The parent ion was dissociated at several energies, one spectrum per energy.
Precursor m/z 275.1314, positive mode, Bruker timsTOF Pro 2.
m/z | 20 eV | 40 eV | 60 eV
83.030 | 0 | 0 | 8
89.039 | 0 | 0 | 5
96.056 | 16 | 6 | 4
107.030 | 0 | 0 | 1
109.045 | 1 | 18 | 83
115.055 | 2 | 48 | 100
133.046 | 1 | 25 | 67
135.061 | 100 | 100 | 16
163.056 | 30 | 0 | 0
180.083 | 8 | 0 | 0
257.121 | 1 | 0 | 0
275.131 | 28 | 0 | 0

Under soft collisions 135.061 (C9H8F+) leads; under hard collisions 115.055 (C9H7+) leads.
Question: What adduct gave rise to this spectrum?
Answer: [M+H]+
Question: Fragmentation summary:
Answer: 163.056 C10H8FO+; 135.061 C9H8F+; 133.046 C9H6F+; 115.055 C9H7+; 109.045 C7H6F+
Question: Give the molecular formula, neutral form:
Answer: C14H15FN4O
Question: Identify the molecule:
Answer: 1-(2-fluorophenyl)-N-[1-(1H-1,2,4-triazol-3-yl)ethyl]cyclopropane-1-carboxamide
Question: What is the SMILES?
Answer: CC(NC(=O)C1(c2ccccc2F)CC1)c1nc[nH]n1
